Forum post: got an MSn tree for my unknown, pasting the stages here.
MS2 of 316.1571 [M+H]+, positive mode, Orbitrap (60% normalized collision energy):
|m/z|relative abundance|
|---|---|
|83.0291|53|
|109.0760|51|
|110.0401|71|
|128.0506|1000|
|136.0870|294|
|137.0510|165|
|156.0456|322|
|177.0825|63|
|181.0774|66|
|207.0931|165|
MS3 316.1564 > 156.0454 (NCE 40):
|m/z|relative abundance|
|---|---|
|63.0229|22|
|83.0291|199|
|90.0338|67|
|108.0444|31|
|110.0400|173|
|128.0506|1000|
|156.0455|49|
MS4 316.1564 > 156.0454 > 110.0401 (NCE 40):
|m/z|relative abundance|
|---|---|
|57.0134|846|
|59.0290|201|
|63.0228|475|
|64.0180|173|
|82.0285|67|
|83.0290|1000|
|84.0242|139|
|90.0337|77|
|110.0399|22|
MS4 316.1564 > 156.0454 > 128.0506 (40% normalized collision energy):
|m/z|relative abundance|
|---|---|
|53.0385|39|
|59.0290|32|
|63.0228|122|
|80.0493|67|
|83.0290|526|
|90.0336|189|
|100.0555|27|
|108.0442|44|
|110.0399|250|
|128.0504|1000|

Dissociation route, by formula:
C16H19FN5O+ -(C6H13FN4)-> C10H6NO+
- Elemental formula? C16H18FN5O
- 2D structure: Cc1cnc(C(=O)N2CCN(c3ncncc3C)CC2)c(F)c1
